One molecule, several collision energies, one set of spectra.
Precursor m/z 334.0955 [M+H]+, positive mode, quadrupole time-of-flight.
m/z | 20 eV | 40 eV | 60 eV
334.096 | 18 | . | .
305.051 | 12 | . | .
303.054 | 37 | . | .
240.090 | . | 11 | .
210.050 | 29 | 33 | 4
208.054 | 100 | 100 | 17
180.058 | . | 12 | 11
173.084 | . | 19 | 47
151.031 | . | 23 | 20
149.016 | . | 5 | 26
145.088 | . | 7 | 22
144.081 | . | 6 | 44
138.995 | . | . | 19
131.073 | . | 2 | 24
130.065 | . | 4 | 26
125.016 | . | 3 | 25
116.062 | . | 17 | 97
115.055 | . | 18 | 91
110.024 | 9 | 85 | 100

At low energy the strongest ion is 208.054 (C11H11ClNO+), but at high energy 110.024 (C5H4NO2+) outgrows it.
- Fragmentation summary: 303.054 C15H12ClN2O3+, 208.054 C11H11ClNO+, 180.058 C10H11ClN+, 151.031 C9H8Cl+, 149.016 C9H6Cl+, 144.081 C10H10N+, 131.073 C9H9N+, 130.065 C9H8N+
- Which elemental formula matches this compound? C16H16ClN3O3
- Structure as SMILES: Cc1ocnc1C(=O)NC1CC(=O)N(C)C1c1ccc(Cl)cc1
